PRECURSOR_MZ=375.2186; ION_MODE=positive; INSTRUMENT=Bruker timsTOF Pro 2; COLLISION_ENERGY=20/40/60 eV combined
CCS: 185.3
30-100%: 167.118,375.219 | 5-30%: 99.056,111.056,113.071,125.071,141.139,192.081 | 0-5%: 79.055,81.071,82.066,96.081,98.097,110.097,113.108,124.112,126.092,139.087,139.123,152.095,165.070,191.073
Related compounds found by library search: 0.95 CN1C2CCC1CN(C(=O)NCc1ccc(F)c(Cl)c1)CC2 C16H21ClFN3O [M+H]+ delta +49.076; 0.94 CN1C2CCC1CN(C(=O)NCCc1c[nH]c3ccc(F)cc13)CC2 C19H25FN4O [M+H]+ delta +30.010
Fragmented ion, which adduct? [M+H]+
Neutral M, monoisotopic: 374.2107
Formula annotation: C23H26N4O
Determine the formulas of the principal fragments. 192.081 C14H10N+, 167.118 C9H15N2O+, 111.056 C5H7N2O+
Suggested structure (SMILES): c1(-c2ccccc2C#N)ccc(CNC(=O)N2CCC3CCC(C2)N3C)cc1
